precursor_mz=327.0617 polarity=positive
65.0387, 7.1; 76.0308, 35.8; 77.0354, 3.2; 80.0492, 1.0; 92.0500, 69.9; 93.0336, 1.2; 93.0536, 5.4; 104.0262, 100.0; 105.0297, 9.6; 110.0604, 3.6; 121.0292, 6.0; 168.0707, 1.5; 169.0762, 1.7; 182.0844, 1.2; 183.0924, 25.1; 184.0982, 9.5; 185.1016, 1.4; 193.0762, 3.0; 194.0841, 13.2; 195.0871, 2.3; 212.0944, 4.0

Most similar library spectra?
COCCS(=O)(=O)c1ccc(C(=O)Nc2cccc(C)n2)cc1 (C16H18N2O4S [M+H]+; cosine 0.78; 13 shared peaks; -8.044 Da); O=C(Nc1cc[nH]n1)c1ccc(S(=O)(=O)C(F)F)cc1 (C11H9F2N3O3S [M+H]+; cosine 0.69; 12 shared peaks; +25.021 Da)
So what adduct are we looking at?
[M+H]+
Identify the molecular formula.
C14H12F2N2O3S
Top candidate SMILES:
Cc1cccc(NC(=O)c2ccc(S(=O)(=O)C(F)F)cc2)n1
Which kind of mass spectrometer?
Bruker timsTOF Pro 2
Energy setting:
60 eV
Collision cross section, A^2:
175.9
